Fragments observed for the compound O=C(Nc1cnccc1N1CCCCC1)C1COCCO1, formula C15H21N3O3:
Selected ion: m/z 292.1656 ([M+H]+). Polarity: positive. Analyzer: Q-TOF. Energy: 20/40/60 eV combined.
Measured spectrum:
ABUNDANT (over 30%):
204.114 [C11H14N3O+] / 292.166 [C15H22N3O3+]
LESS ABUNDANT (5 to 30%):
121.040 [C6H5N2O+] / 136.051 [C6H6N3O+] / 146.072 [C8H8N3+] / 174.103 [C10H12N3+] / 176.119 [C10H14N3+] / 264.171 [C14H22N3O2+]
LOW ABUNDANCE (up to 5%):
93.045 [C5H5N2+] / 119.048 / 120.056 [C6H6N3+] / 121.072 / 134.073 [C7H8N3+] / 147.079 / 148.051 [C7H6N3O+] / 148.087 [C8H10N3+] / 178.134 [C10H16N3+] / 188.118 [C11H14N3+]
CCS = 168.3
